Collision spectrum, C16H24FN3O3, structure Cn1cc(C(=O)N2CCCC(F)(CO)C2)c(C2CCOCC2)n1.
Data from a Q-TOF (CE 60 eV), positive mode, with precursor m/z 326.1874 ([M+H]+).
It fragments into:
{"mass_to_charge": [77.0397, 95.0613, 106.0658, 121.0770, 123.0557, 131.0612, 132.0684, 147.0923], "rel_int": [62, 56, 100, 52, 60, 42, 82, 62], "ann": ["C3H6FO+", "", "C4H9FNO+", "", "C6H7N2O+", "", "C8H8N2+", ""]}
CCS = 172.8
